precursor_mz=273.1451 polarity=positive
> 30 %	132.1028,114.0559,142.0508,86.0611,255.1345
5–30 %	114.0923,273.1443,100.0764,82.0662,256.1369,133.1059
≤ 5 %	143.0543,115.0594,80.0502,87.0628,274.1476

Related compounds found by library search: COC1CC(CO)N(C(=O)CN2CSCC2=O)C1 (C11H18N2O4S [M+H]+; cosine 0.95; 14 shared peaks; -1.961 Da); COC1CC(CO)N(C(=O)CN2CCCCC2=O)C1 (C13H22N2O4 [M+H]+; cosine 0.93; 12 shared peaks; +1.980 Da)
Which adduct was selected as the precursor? [M+H]+
Candidate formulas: C18H18F2 (+0.6 ppm), C12H20N2O5 (+2.2 ppm), C15H25ClS (+4.7 ppm), C10H17FN6O2 (-6.9 ppm), C11H21N4O2P (-8.8 ppm); 17 CHNOPSFCl formulas within 10 ppm
Neutral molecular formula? C12H20N2O5
Which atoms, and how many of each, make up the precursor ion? C12H21N2O5+
Formula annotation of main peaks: 255.1345 C12H19N2O4+, 142.0508 C6H8NO3+, 132.1028 C6H14NO2+, 114.0923 C6H12NO+, 114.0559 C5H8NO2+, 100.0764 C5H10NO+, 86.0611 C4H8NO+, 82.0662 C5H8N+
Report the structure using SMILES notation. COC1CC(CO)N(C(=O)CN2CCOCC2=O)C1
Which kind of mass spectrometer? Bruker timsTOF Pro 2
Energy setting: 20/40/60 eV combined
CCS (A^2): 158.2
